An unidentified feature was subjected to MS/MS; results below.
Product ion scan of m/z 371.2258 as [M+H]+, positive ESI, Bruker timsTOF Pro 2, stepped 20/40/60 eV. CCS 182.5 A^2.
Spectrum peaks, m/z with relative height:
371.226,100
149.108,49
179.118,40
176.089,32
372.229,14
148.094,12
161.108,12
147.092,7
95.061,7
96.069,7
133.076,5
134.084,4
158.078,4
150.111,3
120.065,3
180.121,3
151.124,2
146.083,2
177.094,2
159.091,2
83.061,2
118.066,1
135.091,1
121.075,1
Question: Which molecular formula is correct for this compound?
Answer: C18H28F2N4O2
Question: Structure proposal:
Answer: n1(C)ccnc1C(NC(=O)C1CCN(CC(F)F)CC1)C1CCOCC1
Question: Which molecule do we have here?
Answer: 1-(2,2-difluoroethyl)-N-[(1-methyl-1H-imidazol-2-yl)(oxan-4-yl)methyl]piperidine-4-carboxamide
